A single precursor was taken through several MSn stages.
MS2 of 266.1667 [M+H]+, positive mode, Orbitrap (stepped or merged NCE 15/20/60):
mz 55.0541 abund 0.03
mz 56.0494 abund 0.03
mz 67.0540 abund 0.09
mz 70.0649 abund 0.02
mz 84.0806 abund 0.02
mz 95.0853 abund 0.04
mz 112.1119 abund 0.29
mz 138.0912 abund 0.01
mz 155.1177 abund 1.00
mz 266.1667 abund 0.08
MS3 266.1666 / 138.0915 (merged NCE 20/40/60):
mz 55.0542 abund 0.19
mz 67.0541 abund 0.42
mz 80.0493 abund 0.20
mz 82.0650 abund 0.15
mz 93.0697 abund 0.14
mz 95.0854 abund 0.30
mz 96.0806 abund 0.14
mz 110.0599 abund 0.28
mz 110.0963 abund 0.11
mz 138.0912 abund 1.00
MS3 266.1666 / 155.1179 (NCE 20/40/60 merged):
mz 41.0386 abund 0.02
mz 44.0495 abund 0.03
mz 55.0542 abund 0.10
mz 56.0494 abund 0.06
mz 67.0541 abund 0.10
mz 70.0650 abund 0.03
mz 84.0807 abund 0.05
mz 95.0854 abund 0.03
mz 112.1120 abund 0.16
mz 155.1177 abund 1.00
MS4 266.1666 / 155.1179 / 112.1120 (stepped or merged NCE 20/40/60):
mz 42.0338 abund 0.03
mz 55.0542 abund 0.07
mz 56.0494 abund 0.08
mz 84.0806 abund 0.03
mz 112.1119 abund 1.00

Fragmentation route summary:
C14H21FN3O+, minus C6H9FN2 gives C8H12NO+
C14H21FN3O+, minus C6H6FN gives C8H15N2O+, minus CHNO gives C7H14N+
What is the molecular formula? C14H20FN3O. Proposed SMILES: NCCC1CCN(C(=O)Nc2cccc(F)c2)CC1. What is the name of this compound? 4-(2-aminoethyl)-N-(3-fluorophenyl)piperidine-1-carboxamide.
